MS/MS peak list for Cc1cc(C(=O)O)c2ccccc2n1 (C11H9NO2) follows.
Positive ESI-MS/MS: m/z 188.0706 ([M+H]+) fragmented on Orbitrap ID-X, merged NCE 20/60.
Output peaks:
188.0705 (100), 144.0806 (14), 160.0756 (13), 143.0729 (9), 95.0489 (6), 128.0493 (6), 103.0539 (6), 115.0540 (6), 142.0650 (4), 77.0383 (4), 117.0571 (3), 91.0539 (3), 118.0649 (3), 146.0600 (2)
